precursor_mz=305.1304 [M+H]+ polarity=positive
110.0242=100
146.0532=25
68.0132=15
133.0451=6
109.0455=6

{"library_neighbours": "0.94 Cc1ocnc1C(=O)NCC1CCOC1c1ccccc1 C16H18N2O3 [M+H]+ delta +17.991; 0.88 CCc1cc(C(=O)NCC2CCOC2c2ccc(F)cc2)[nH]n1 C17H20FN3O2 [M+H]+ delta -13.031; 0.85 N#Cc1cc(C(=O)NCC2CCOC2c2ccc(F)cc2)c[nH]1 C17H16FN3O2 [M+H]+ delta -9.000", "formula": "C16H17FN2O3", "precursor_ion": "C16H18FN2O3+", "diagnostic_ions": "109.0455 = fluorobenzyl", "name": "N-{[(2R,3S)-2-(4-fluorophenyl)oxolan-3-yl]methyl}-5-methyl-1,3-oxazole-4-carboxamide", "smiles": "Cc1ocnc1C(=O)NCC1CCOC1c1ccc(F)cc1", "instrument": "Bruker timsTOF Pro 2", "collision_energy": "60 eV", "ccs": "167.4"}
